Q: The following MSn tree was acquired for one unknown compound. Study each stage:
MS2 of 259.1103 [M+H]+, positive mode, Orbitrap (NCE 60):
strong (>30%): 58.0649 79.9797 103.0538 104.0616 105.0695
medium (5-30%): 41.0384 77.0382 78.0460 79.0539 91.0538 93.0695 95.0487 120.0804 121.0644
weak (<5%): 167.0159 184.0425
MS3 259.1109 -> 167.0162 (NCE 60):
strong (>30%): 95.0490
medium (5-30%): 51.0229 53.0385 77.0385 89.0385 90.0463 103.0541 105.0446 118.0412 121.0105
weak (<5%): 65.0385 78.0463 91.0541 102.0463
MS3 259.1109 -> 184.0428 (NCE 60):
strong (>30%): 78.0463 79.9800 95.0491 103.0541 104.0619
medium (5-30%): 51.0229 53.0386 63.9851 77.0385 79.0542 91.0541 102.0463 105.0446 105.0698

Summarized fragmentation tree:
C11H19N2O3S+ -(C3H12N2O)-> C8H7O2S+
C11H19N2O3S+ -(C3H9NO)-> C8H10NO2S+
FORMULA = C11H18N2O3S
SMILES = CC(O)CNC(C)c1cccc(S(N)(=O)=O)c1
NAME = 3-[1-(2-hydroxypropylamino)ethyl]benzenesulfonamide
